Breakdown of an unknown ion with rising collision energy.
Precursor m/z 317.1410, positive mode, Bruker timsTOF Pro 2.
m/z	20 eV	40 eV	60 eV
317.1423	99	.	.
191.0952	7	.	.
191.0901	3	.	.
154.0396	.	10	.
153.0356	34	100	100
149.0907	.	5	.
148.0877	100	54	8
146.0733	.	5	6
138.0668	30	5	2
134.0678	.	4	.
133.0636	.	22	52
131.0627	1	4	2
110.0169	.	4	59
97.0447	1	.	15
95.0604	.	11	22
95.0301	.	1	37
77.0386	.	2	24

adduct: [M+H]+
formula: C16H17FN4O2
smiles: COc1ccc(C(=O)N2CCCC2c2ccc(N)nn2)c(F)c1
